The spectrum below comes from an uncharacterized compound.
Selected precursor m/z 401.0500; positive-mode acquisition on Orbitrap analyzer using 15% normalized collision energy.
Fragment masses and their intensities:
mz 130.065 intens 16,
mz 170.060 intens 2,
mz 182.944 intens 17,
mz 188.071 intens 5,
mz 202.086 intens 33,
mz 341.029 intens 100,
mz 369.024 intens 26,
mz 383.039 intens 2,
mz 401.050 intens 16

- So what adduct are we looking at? [M+H]+
- Neutral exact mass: 400.0423
- Elemental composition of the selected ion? C19H18BrN2O3+
- Which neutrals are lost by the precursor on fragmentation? CH4O (methanol) to 369.024
- Formula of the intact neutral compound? C19H17BrN2O3
- Note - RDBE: 12
- SMILES: COC(=O)C(Cc1c[nH]c2ccccc12)NC(=O)c1ccc(Br)cc1
